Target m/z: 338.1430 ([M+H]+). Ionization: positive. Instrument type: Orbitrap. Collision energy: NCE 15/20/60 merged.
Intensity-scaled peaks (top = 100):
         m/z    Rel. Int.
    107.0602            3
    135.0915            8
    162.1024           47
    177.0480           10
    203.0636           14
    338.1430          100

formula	C18H19N5S
smiles	c1ccc2c(N3CCN(c4ncnc5c4CCC5)CC3)nsc2c1
